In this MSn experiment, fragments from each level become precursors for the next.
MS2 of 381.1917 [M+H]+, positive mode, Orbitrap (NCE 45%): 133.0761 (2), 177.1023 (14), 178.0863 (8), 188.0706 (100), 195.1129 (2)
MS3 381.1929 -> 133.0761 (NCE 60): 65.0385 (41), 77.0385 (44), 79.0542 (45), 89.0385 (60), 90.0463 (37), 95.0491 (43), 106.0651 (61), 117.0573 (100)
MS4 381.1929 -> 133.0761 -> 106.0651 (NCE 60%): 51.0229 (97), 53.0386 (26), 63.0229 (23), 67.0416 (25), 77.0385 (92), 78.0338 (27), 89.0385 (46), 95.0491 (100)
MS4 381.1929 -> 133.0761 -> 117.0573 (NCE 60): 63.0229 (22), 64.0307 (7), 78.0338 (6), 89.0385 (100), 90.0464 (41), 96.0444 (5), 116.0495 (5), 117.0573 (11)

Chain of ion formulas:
C21H25N4O3+ -(C13H16N2O3)-> C8H9N2+ -(CHN)-> C7H8N+
C21H25N4O3+ -(C13H16N2O3)-> C8H9N2+ -(H2N)-> C8H7N+
Neutral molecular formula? C21H24N4O3. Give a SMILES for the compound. C1CN(c2cccc(CNC(=O)c3ccc4c(c3)NC(=O)C4(C)C)n2)CCO1.
